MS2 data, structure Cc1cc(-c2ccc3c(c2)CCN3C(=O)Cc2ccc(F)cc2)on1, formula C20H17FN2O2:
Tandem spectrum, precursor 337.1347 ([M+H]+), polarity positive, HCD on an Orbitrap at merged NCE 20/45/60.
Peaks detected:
S [over 30%]:
109.045 [C7H6F+], 337.134 [C20H18FN2O2+]
M [5 to 30%]:
82.029 [C4H4NO+], 132.081 [C9H10N+], 146.096 [C10H12N+], 158.084 [C10H10N2+], 159.092 [C10H11N2+], 173.108 [C11H13N2+], 174.091 [C11H12NO+], 201.102 [C12H13N2O+], 309.140 [C19H18FN2O+]
W [up to 5%]:
54.034 [C3H4N+], 118.065 [C8H8N+], 119.073 [C8H9N+], 157.076 [C10H9N2+], 160.076 [C10H10NO+], 172.100 [C11H12N2+], 199.087 [C12H11N2O+], 295.124 [C18H16FN2O+], 310.124
